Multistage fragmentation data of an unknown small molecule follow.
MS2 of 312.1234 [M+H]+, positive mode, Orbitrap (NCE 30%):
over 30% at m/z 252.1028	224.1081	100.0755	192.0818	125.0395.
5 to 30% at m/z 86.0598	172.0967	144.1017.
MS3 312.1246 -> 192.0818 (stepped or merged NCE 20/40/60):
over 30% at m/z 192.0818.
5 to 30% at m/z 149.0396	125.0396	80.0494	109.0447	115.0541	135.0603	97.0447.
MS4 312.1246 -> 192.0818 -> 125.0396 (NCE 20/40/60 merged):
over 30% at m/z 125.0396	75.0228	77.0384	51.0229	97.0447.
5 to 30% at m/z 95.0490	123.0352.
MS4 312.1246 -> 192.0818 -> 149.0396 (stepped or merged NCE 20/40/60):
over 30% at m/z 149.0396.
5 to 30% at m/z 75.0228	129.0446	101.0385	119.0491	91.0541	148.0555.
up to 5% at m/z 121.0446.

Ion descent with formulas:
C15H19FNO5+ -(C4H8O4)-> C11H11FNO+ -(C4H5N)-> C7H6FO+
C15H19FNO5+ -(C4H8O4)-> C11H11FNO+ -(C2H5N)-> C9H6FO+
{"formula": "C15H18FNO5", "smiles": "O(CC(=O)N1CC(OC)CC1C(=O)OC)c1ccc(F)cc1"}
